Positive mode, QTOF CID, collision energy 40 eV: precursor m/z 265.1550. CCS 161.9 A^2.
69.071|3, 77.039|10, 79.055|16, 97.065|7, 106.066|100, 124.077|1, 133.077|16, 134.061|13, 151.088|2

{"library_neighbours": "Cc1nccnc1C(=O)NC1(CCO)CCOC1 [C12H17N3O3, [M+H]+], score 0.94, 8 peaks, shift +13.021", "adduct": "[M+H]+", "neutral_mass": "264.1474", "formula": "C14H20N2O3", "fragments": "134.061 C8H8NO+, 133.077 C8H9N2+, 106.066 C7H8N+, 97.065 C6H9O+, 79.055 C6H7+, 77.039 C6H5+, 69.071 C5H9+", "smiles": "Cc1ccc(C(=O)NC2(CCO)CCOC2)nc1C"}
